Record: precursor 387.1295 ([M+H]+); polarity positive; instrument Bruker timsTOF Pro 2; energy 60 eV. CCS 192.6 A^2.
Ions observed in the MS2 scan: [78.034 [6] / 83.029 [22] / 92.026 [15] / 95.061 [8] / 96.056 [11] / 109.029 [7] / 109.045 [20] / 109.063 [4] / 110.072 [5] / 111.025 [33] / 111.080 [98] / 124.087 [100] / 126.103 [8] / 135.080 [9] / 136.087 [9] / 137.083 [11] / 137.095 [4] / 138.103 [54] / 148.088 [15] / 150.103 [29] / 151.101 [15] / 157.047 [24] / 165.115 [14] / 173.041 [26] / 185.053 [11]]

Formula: C16H20F2N4O3S. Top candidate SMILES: CCc1nc2n(n1)CC(NS(=O)(=O)c1ccc(OCC(F)F)cc1)CC2.
